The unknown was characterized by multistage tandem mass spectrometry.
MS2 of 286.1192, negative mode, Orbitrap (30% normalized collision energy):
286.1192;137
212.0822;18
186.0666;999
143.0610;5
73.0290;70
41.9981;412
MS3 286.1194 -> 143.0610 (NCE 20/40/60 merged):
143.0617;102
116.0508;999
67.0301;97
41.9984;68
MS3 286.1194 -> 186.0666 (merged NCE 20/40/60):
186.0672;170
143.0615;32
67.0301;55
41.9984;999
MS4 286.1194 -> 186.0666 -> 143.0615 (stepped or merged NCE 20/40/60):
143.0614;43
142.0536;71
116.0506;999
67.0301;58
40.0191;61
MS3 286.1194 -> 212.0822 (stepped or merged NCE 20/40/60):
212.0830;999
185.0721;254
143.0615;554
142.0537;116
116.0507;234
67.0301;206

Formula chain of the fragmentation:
C15H16N3O3- -(C6H9NO3)-> C9H7N2-
C15H16N3O3- -(C5H8O2)-> C10H8N3O- -(CHNO)-> C9H7N2-
C15H16N3O3- -(C3H6O2)-> C12H10N3O-
Ionization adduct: [M-H]-
Assigned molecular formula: C15H17N3O3
Substance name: 2-methyl-3-{[4-(1H-pyrazol-1-yl)phenyl]formamido}butanoic acid
Connectivity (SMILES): O=C(NC(C)C(C)C(=O)O)c1ccc(-n2cccn2)cc1
